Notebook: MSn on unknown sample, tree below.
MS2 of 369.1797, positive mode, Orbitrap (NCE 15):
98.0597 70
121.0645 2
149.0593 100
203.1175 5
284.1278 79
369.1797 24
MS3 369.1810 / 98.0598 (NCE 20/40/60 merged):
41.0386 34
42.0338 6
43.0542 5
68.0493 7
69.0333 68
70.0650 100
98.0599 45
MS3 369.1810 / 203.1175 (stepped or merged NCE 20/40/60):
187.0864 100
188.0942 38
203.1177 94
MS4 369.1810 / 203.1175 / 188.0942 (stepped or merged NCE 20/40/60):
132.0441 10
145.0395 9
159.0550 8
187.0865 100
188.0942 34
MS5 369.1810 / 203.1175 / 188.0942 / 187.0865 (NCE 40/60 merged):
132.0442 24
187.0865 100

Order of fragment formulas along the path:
C21H25N2O4+, minus C16H17NO3 gives C5H8NO+
C21H25N2O4+, minus C9H10O3 gives C12H15N2O+, minus CH3 gives C11H12N2O+, minus H gives C11H11N2O+
- Ion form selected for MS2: [M+H]+
- Best-fit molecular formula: C21H24N2O4
- What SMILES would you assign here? CCOc1ccccc1C(=O)N(CN1CCCC1=O)c1ccccc1OC
